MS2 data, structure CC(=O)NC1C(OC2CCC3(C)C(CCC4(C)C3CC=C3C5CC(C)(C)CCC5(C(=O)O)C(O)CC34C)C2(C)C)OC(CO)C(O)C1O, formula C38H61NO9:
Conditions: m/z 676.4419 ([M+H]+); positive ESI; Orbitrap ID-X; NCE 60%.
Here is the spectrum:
```
m_z = 81.0332; ab = 4; annotation = C5H5O+,
m_z = 81.0697; ab = 7; annotation = C6H9+,
m_z = 84.0442; ab = 15; annotation = C4H6NO+,
m_z = 93.0696; ab = 4; annotation = C7H9+,
m_z = 95.0853; ab = 20; annotation = C7H11+,
m_z = 96.0442; ab = 15; annotation = C5H6NO+,
m_z = 98.0598; ab = 10; annotation = C5H8NO+,
m_z = 107.0854; ab = 5; annotation = C8H11+,
m_z = 109.0282; ab = 5; annotation = C6H5O2+,
m_z = 109.1010; ab = 5; annotation = C8H13+,
m_z = 119.0853; ab = 6; annotation = C9H11+,
m_z = 121.1011; ab = 4; annotation = C9H13+,
m_z = 126.0547; ab = 27; annotation = C6H8NO2+,
m_z = 138.0548; ab = 100; annotation = C7H8NO2+,
m_z = 144.0655; ab = 28; annotation = C6H10NO3+,
m_z = 168.0657; ab = 4; annotation = C8H10NO3+
```
